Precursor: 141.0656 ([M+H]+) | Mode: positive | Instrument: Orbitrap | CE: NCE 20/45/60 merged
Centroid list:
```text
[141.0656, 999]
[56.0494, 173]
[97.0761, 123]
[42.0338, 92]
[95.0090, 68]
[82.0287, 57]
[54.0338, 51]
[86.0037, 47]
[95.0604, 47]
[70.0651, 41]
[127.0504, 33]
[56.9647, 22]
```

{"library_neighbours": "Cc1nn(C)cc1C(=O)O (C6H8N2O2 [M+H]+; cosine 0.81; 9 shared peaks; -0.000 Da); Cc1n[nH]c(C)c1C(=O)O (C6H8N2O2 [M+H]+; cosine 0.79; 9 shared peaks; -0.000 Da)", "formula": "C6H8N2O2", "fragments": "127.0504 C5H7N2O2+, 97.0761 C5H9N2+, 95.0604 C5H7N2+", "smiles": "Cc1ncn(C)c1C(=O)O"}
